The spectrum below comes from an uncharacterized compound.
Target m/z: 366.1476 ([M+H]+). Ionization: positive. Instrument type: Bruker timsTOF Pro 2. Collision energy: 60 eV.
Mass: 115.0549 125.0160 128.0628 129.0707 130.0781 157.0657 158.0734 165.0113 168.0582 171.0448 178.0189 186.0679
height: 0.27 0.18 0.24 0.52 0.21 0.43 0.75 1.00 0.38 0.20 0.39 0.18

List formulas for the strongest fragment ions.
178.0189 C10H7ClO+, 171.0448 C11H7O2+, 165.0113 C9H6ClO+, 157.0657 C11H9O+, 130.0781 C10H10+, 129.0707 C10H9+, 128.0628 C10H8+, 115.0549 C9H7+
Calculated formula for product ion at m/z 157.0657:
C11H9O+
What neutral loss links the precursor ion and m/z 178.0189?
C9H18NO3
Q: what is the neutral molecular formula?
C19H24ClNO4
Which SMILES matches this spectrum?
C1(C(=O)NCC2(CCO)CCOC2)CC12CCOc1ccc(Cl)cc12
